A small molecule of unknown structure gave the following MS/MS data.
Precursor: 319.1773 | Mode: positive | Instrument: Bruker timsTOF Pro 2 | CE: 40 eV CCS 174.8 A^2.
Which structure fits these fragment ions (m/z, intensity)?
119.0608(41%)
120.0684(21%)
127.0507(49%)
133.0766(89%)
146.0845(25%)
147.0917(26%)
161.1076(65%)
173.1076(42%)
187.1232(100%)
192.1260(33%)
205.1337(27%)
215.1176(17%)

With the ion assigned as [M+H]+, the free molecule has mass 319.1773 - 1.0073 = 318.1700.
Of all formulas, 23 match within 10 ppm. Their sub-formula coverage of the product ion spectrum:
C16H22N4O3 +2.6 ppm, 100%
C10H23N8O2P +5.9 ppm, 100%
C9H19FN10O2 +7.5 ppm, 100%
Tie-break: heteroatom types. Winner C16H22N4O3 (+2.6 ppm, RDBE 8); runner-up C10H23N8O2P needs more element kinds.
Product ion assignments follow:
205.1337 C12H17N2O+, loss of C4H6N2O2
192.1260 C11H16N2O+, loss of C5H7N2O2
187.1232 C12H15N2+, loss of C4H8N2O3
173.1076 C11H13N2+, loss of C5H10N2O3
161.1076 C10H13N2+, loss of C6H10N2O3
147.0917 C9H11N2+, loss of C7H12N2O3
133.0766 C8H9N2+, loss of C8H14N2O3
127.0507 C5H7N2O2+, loss of C11H16N2O
119.0608 C7H7N2+, loss of C9H16N2O3
Q: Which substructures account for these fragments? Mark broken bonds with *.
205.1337 *CNc1ccccc1N1CCC(O)CC1
192.1260 *Nc1ccccc1N1CCC(O)CC1
187.1232 *CNc1ccccc1N1CCC(*)CC1
173.1076 *Nc1ccccc1N1CCC(*)CC1
Formula C16H22N4O3 - structure O=C(CNc1ccccc1N1CCC(O)CC1)N1CCNC1=O.
